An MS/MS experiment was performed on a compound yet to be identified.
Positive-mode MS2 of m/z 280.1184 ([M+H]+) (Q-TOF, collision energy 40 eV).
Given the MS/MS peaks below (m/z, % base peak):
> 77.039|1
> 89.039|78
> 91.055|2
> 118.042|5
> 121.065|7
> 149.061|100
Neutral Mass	279.1107
Formula	C14H17NO5
Rdbe	7
Groups	carboxylic acid; amide; methoxy; benzene ring; morpholine
Smiles	COCc1ccc(C(=O)N2CCOC(C(=O)O)C2)cc1
